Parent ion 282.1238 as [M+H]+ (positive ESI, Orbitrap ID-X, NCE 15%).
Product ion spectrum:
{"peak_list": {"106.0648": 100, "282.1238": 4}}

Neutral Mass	281.1164
Formula	C16H15N3O2
Fragments	106.0648 C7H8N+
Rdbe	11
Smiles	O=C1CN(C(=O)CNc2ccccc2)c2ccccc2N1
